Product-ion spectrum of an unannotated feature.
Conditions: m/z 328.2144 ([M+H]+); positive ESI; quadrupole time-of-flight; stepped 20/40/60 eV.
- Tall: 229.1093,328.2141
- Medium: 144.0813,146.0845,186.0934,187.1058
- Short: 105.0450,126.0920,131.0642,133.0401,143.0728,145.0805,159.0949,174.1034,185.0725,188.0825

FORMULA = C18H25N5O
GROUPS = urea, pyridine, piperidine, pyrazole
SMILES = Cc1cc(C)nn1-c1ccc(CNC(=O)N2CCCCC2C)cn1
